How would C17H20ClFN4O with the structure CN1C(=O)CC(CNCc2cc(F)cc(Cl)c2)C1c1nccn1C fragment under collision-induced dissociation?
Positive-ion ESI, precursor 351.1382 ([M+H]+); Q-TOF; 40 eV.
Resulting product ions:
83.061 47 C4H7N2+
95.061 6
98.061 11 C5H8NO+
110.061 5 C6H8NO+
121.077 81
133.077 2
135.092 2
143.007 100 C7H5ClF+
149.072 94 C8H9N2O+
161.072 2
162.103 3 C9H12N3+
172.033 38 C8H8ClFN+
177.090 2
180.114 12
192.114 4 C10H14N3O+
CCS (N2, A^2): 178.2
